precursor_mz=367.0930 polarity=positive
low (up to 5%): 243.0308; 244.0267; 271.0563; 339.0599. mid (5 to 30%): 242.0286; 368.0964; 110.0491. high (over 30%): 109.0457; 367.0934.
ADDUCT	[M+H]+
CANDIDATE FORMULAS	C17H16F2N2O3S (+2.1 ppm), C16H18ClF3O4 (+3.1 ppm), C22H19ClOS (+3.3 ppm), C12H20ClF4N2O2P (-8.1 ppm); 154 CHNOPSFCl formulas within 10 ppm
FORMULA	C17H16F2N2O3S
FRAGMENTS	242.0286 C10H9FNO3S+
RDBE	10
SMILES	O=C(NCc1ccc(F)cc1)c1ccc(F)c(S(=O)(=O)N2CCC2)c1
NAME	3-(azetidine-1-sulfonyl)-4-fluoro-N-[(4-fluorophenyl)methyl]benzamide
INSTRUMENT	Bruker timsTOF Pro 2
COLLISION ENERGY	20 eV
CCS	189.4
